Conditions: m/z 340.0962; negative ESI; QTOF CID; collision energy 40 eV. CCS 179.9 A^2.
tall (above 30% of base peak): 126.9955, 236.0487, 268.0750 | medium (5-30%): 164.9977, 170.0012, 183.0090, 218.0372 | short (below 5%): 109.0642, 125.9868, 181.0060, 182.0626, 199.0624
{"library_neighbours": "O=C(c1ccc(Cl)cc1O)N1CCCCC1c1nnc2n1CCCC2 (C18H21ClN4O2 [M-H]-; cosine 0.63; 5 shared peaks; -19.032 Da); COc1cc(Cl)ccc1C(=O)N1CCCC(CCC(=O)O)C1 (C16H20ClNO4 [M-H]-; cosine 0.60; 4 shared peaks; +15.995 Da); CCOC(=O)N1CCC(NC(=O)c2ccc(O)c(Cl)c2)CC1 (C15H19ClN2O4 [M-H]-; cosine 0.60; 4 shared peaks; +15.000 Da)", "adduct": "[M-H]-", "candidate_formulas": "C9H20ClN7O3S (-0.6 ppm), C16H20ClNO5 (+1.4 ppm), C14H17ClFN5O2 (-5.9 ppm), C9H17ClFN7O4 (+5.9 ppm); 75 CHNOPSFCl formulas within 10 ppm", "formula": "C16H20ClNO5", "smiles": "C1CC(COC)(C(=O)O)CN1C(=O)c1ccc(Cl)cc1OCC"}
